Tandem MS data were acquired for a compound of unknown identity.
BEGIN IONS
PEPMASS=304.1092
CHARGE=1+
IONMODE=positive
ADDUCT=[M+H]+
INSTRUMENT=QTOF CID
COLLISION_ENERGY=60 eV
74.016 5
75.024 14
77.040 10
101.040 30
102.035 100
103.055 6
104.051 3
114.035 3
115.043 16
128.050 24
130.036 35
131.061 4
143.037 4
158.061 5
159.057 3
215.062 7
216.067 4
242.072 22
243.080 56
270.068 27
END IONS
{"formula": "C18H13N3O2", "smiles": "COc1ccnc2c(NC(=O)c3ccc(C#N)cc3)cccc12"}
